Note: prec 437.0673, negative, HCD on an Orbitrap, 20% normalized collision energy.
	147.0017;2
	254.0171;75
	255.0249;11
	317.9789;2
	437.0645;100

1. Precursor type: [M-H]-
2. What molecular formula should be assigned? C19H22N2O4S3
3. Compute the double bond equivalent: 10
4. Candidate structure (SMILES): CCCS(=O)(=O)c1nc2ccc(NS(=O)(=O)Cc3cc(C)ccc3C)cc2s1
5. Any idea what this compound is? 1-(2,5-DIMETHYLPHENYL)-N-[2-(PROPANE-1-SULFONYL)-1,3-BENZOTHIAZOL-6-YL]METHANESULFONAMIDE
